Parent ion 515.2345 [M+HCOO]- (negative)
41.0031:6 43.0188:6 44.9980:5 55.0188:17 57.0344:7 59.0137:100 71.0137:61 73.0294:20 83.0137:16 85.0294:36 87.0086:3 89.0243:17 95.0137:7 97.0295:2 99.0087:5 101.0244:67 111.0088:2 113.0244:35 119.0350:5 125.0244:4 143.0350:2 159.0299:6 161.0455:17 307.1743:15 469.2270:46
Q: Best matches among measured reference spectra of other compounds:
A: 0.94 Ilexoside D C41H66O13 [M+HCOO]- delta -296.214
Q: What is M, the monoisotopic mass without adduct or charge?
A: 470.2363
Q: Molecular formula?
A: C20H38O12
Q: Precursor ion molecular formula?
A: C21H39O14-
Q: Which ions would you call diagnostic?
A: 113.0244 = hexuronic-acid or hexose ring fragment, 59.0137 = acetate or sugar cross-ring ion
Q: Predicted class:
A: Fatty Acyls / Fatty acyl glycosides
Q: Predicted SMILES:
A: CC(C)CCC(O)CCOC1OC(CO)C(O)C(O)C1OC1OC(CO)C(O)C(O)C1O
Q: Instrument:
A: Orbitrap ID-X, MSn scans merged into one pseudo-MS2
Q: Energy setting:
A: merged NCE 15/20/40/60
